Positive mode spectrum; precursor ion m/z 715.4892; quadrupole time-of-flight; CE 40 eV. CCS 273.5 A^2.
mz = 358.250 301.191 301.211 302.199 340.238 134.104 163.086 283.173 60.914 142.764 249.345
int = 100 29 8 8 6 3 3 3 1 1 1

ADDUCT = [2M+H]+
FORMULA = C21H31N3O2
FRAGMENTS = 358.250 C21H32N3O2+, 340.238 C21H30N3O+, 301.191 C18H25N2O2+
SMILES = CCN1CC2(CC(O)C(NC(=O)c3cccnc3C3CC3)C2)C1C(C)C
